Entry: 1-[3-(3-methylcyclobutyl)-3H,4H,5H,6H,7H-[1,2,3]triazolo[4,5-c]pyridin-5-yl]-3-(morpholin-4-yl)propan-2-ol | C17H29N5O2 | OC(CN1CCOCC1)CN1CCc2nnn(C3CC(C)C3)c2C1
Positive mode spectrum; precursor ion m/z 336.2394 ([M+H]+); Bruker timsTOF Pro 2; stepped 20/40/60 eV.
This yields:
86.060 11
97.076 6
98.059 4
100.076 63
123.055 11
126.092 10
130.086 3
144.102 36
151.087 63
179.118 92
249.170 17
336.240 100
Collision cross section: 180.8
